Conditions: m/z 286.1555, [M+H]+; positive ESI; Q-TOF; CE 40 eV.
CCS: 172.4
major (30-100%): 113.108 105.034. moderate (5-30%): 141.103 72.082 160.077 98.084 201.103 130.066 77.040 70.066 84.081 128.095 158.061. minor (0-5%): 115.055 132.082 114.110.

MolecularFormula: C16H19N3O2. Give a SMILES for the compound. CC1CN(Cc2cc(-c3ccccc3)on2)CC(=O)N1C. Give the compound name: 1,6-dimethyl-4-[(5-phenyl-1,2-oxazol-3-yl)methyl]piperazin-2-one.
